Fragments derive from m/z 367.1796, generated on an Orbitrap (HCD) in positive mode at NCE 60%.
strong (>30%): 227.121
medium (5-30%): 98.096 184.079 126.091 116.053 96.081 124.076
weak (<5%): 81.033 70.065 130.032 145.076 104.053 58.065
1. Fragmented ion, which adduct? [M+H]+
2. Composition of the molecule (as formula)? C17H26N4O3S
3. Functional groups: amide; tertiary amine; thioether; piperidine
4. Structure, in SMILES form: O=C(C1CCCN(Cc2nnc(C3CCOC3)o2)C1)N1CCSCC1
